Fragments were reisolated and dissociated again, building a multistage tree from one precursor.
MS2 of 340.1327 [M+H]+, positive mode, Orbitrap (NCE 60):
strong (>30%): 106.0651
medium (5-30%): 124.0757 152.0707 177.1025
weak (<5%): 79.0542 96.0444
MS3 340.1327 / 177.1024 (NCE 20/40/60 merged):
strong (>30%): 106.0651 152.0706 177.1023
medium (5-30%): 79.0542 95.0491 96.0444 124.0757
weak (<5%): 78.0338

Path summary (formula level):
C15H22N3O4S+, minus C5H9NO3S gives C10H13N2O+
FORMULA: C15H21N3O4S
SMILES: CCc1cccnc1C(=O)NC(C)C(=O)N1CCS(=O)(=O)CC1
